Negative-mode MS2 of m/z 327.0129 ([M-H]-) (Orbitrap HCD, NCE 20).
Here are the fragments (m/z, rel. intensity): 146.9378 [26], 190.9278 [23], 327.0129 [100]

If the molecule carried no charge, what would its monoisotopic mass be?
328.0204
Possible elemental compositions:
C13H8N6OS2 (+0.2 ppm), C14H14Cl2N2OS (-0.6 ppm), C11H10FN4O3PS (+2.0 ppm), C18H10F2S2 (+3.0 ppm), C7H11Cl2FN8S (+4.1 ppm); 58 CHNOPSFCl formulas within 5 ppm
Provide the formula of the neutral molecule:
C14H14Cl2N2OS
